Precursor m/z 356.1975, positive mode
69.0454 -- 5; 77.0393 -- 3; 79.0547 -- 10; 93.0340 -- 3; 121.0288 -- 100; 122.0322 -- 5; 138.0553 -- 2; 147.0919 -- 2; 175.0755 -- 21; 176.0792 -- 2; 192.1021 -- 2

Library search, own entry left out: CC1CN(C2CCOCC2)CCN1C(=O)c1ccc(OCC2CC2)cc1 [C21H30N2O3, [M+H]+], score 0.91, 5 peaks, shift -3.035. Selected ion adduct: [M+H]+. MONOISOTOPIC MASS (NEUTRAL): 355.1896. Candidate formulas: C12H27ClFN7O2 (+1.0 ppm), C20H25N3O3 (+1.8 ppm), C13H30FN5OS2 (+7.4 ppm), C18H24F3N3O (+8.7 ppm); 45 CHNOPSFCl formulas within 10 ppm. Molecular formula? C20H25N3O3. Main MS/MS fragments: 175.0755 C11H11O2+; 121.0288 C7H5O2+; 79.0547 C6H7+; 77.0393 C6H5+; 69.0454 C3H5N2+. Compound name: rac-4-cyclobutoxy-N-[(1R,2R)-2-hydroxy-4-[(1H-pyrazol-1-yl)methyl]cyclopentyl]benzamide. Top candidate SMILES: O=C(NC1CC(Cn2cccn2)CC1O)c1ccc(OC2CCC2)cc1. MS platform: Bruker timsTOF Pro 2. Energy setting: 40 eV. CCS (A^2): 194.4.
